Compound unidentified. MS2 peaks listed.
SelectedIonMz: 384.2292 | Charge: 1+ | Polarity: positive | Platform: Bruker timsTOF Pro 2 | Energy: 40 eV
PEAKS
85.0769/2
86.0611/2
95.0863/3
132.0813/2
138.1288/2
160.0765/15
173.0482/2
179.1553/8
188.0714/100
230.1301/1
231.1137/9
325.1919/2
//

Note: [M+H]+ assumed; M = 384.2292 - 1.0073 = 383.2219 Da.
46 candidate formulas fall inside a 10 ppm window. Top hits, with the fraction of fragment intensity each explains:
C15H29N9OS +0.9 ppm, 100%
C22H29N3O3 +2.7 ppm, 100%
C17H30ClN7O +4.9 ppm, 99%
C16H30N7O2P +5.4 ppm, 100%
C15H26FN9O2 +6.7 ppm, 100%
Parsimony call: C22H29N3O3 (+2.7 ppm, RDBE 10) beats C15H29N9OS, which covers the fragments equally but needs more heteroatom kinds.
Product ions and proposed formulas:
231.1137 C13H15N2O2+, loss of C9H15NO
188.0714 C11H10NO2+, loss of C11H20N2O
179.1553 C11H19N2+, loss of C11H11NO3
160.0765 C10H10NO+, loss of C12H20N2O2
95.0863 C7H11+, loss of C15H19N3O3
Substructure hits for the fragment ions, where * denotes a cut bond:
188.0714 *C(=O)c1ccc2c(c1)NC(=O)C2(C)C
160.0765 *c1ccc2c(c1)NC(=O)C2(C)C
95.0863 *CC1(*)CCCCC1
We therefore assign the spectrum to C1(C)(C)C(=O)Nc2cc(C(=O)N3CCN(C(C)=O)C4(CCCCC4)C3)ccc21, a compound of formula C22H29N3O3.
